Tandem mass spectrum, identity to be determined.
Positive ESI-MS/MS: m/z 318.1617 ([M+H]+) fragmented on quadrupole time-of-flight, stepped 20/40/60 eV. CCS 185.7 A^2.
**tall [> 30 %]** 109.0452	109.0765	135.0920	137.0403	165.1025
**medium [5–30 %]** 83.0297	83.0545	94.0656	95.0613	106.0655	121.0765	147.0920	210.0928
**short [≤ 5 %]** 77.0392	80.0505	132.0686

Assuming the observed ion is [M+H]+, M is 318.1617 - 1.0073 = 317.1544 Da.
30 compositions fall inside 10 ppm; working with C17H20FN3O2 (+1.5 ppm; RDBE 9).
MS2 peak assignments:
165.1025 C9H13N2O+, loss of C8H8FNO
147.0920 C9H11N2+, loss of C8H10FNO2
137.0403 C8H6FO+, loss of C9H15N3O
135.0920 C8H11N2+, loss of C9H10FNO2
121.0765 C7H9N2+, loss of C10H12FNO2
109.0765 C6H9N2+, loss of C11H12FNO2
109.0452 C7H6F+, loss of C10H15N3O2; fluorobenzyl
What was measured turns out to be C1(c2cnn(C)c2)CC(NC(=O)c2ccc(C)c(F)c2)CCO1, i.e. C17H20FN3O2.
